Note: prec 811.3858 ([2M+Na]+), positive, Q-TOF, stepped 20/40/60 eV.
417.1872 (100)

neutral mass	394.1980
formula	C20H25F3N4O
fragments	417.1872 C20H25F3N4NaO+
